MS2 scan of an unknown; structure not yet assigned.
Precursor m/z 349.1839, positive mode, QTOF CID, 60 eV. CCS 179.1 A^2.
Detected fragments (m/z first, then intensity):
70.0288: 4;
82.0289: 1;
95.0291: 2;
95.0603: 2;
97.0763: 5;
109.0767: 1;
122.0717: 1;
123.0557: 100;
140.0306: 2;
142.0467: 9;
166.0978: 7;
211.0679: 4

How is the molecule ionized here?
[M+H]+
Elemental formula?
C18H22F2N4O
Candidate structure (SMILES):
Cc1cc(C(=O)N2CCN(c3ccc(F)cc3F)CCC2C)n(C)n1
